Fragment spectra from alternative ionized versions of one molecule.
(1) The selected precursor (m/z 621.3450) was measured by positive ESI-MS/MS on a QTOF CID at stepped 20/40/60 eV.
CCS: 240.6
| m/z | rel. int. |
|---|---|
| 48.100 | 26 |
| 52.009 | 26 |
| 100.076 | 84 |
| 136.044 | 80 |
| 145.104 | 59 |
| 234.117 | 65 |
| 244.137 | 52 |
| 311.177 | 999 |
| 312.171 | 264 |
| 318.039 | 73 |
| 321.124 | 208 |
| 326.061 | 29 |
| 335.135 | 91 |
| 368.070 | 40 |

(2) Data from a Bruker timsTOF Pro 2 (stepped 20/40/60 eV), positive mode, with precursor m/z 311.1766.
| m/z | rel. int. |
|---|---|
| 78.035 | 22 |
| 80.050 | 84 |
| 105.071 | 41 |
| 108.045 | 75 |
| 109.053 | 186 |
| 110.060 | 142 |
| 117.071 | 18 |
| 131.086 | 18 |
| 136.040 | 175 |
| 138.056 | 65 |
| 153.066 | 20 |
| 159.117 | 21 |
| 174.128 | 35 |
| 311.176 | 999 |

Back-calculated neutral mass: 310.1689 from 621.3450 as [2M+H]+; 310.1693 from 311.1766 as [M+H]+.
Formula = C19H22N2O2
Fragments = from the [2M+H]+ precursor, 311.177 C19H23N2O2+, 100.076 C5H10NO+
Smiles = Cc1ccccc1C1CC(C)N(C(=O)c2ccn(C)c(=O)c2)C1
